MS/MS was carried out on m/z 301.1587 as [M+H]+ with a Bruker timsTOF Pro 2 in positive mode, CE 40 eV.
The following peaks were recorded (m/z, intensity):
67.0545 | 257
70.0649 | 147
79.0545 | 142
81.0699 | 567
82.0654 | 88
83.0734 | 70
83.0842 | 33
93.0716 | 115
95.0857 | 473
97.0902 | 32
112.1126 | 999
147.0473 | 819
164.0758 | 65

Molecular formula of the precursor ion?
C14H25N2O3S+
Write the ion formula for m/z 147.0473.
C6H11O2S+
Assigned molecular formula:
C14H24N2O3S
From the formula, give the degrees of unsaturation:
4
Q: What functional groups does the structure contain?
urea
Assigned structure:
O=C(NCC1CCS(=O)(=O)CC1)NCC1(C2CC2)CC1
